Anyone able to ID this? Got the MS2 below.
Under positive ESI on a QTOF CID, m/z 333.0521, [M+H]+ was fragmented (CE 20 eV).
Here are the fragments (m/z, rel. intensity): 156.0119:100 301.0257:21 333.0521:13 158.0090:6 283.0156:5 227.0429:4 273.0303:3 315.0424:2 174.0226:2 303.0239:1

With [M+H]+ as the ion type, we get M = 333.0521 - 1.0073 = 332.0448.
Elemental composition C13H11F3N2O3S (+1.7 ppm, RDBE 8), picked from 111 formulas within 10 ppm.
Major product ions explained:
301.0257 C12H8F3N2O2S+, loss of methanol (CH4O)
283.0156 C12H6F3N2OS+, loss of CH6O2
156.0119 C6H6NO2S+, loss of C7H6F3NO
Fragments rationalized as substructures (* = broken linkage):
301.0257 *Cc1nc(C(=O)Nc2cc(C(F)(F)F)ccc2O)cs1
283.0156 *Cc1nc(C(=O)Nc2cc(C(F)(F)F)ccc2*)cs1
156.0119 *C(=O)c1csc(COC)n1
Thus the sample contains N-[2-hydroxy-5-(trifluoromethyl)phenyl]-2-(methoxymethyl)-1,3-thiazole-4-carboxamide (C13H11F3N2O3S), drawn as COCc1nc(C(=O)Nc2cc(C(F)(F)F)ccc2O)cs1.
